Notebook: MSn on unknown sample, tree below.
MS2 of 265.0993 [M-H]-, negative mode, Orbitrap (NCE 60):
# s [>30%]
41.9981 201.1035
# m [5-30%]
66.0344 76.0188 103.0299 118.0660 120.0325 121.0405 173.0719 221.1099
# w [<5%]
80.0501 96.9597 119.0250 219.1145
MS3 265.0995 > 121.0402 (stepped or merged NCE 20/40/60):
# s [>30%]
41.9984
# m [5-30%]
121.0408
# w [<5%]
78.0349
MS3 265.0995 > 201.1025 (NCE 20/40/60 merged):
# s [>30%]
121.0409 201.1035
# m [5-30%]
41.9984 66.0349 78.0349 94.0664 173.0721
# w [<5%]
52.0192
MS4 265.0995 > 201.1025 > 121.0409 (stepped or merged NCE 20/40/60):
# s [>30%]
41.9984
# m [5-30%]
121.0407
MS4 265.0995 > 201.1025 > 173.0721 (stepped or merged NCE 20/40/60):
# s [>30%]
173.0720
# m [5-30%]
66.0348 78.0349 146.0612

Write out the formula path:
C13H14FN2O3- -(C7H9FO2)-> C6H5N2O-
C13H14FN2O3- -(CHFO2)-> C12H13N2O- -(C6H8)-> C6H5N2O-
C13H14FN2O3- -(CHFO2)-> C12H13N2O- -(C2H4)-> C10H9N2O-
formula: C13H15FN2O3
smiles: O=C(O)c1cncc(C(=O)NC2CCCCC2F)c1
